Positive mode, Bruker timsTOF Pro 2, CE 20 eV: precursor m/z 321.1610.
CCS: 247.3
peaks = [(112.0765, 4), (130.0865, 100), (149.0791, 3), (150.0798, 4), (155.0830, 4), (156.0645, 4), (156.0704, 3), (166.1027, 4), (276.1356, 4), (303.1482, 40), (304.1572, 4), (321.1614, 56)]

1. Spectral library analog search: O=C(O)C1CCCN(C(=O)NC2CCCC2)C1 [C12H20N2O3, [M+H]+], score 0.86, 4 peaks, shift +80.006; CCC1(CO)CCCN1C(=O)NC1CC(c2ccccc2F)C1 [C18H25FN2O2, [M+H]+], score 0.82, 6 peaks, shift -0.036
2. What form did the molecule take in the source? [M+H]+
3. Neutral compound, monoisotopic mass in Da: 320.1536
4. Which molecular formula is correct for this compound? C17H21FN2O3
5. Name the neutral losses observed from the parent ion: H2O (water) to 303.1482
6. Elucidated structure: O=C(O)C1CCCN(C(=O)NC2CC(c3cccc(F)c3)C2)C1
7. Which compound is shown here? (3S)-1-{[(1r,3r)-3-(3-fluorophenyl)cyclobutyl]carbamoyl}piperidine-3-carboxylic acid
